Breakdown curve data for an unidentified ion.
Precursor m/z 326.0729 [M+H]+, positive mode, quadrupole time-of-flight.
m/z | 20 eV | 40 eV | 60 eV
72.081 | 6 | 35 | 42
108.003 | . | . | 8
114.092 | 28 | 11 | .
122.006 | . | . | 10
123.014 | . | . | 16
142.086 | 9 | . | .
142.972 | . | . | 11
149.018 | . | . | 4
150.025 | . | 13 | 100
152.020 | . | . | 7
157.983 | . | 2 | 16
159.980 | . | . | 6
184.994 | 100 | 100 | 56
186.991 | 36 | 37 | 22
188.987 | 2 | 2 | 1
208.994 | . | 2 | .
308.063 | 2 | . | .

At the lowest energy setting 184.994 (C7H6ClN2S+) is the base peak; at the highest, 150.025 (C7H6N2S+) is.
Which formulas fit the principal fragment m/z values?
184.994 C7H6ClN2S+; 150.025 C7H6N2S+; 114.092 C6H12NO+; 72.081 C4H10N+
Empirical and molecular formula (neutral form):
C14H16ClN3O2S
Can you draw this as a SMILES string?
CC(=O)NC(C(=O)Nc1nc2cc(Cl)ccc2s1)C(C)C
